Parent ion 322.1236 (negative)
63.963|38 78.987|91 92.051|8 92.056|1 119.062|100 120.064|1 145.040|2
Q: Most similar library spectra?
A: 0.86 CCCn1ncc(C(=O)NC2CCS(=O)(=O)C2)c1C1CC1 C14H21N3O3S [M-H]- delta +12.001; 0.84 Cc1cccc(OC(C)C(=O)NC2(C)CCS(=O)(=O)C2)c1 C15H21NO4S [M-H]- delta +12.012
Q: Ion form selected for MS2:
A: [M-H]-
Q: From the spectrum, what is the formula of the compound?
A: C15H21N3O3S
Q: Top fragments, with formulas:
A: 119.062 C7H7N2-, 78.987 CH3O2S-, 63.963 O2S-
Q: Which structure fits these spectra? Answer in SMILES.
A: CS(=O)(=O)C1CCN(C(=O)Nc2ccc(C3CCC3)cn2)C1
Q: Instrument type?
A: Bruker timsTOF Pro 2
Q: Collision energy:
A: 60 eV
Q: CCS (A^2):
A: 183.3
